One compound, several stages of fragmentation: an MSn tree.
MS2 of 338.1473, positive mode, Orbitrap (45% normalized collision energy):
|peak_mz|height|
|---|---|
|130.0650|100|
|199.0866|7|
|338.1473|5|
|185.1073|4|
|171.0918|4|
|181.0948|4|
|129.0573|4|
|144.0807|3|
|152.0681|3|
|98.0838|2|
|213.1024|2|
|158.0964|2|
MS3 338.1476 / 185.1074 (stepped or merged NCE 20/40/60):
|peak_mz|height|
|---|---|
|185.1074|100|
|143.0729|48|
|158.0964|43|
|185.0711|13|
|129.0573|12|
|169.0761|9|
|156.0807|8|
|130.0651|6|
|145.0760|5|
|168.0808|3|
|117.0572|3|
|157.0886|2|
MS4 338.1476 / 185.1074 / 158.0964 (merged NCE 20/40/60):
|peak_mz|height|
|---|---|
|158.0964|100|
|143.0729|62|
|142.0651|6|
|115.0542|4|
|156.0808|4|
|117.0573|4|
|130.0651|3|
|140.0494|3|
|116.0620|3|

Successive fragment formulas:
C17H19F3N3O+, minus C5H6F3NO gives C12H13N2+, minus CHN gives C11H12N+
1. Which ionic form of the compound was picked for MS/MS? [M+H]+
2. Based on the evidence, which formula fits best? C17H18F3N3O
3. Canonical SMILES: CC1CN(C(=O)c2ccnc3ccccc23)CCN1CC(F)(F)F
